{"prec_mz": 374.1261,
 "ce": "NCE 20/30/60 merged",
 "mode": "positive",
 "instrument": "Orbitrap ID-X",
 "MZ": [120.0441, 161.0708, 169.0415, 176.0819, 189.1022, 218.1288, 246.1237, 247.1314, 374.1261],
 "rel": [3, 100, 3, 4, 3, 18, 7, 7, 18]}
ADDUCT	[M+H]+
FORMULA	C19H20ClN3O3
FRAGMENTS	246.1237 C13H16N3O2+, 218.1288 C12H16N3O+, 161.0708 C9H9N2O+
SMILES	Cn1nc(CNC(=O)C(C)(C)Oc2ccc(Cl)cc2)cc1-c1ccco1
